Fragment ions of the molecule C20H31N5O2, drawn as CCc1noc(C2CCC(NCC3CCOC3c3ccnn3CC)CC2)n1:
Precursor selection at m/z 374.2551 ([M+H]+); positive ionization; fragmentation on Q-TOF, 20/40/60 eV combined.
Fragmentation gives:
79.054 = 4 | 81.070 = 24 | 94.065 = 3 | 109.076 = 3 | 121.076 = 8 | 125.071 = 4 | 137.107 = 5 | 149.107 = 3 | 167.118 = 100 | 179.119 = 36 | 208.145 = 31 | 374.255 = 22
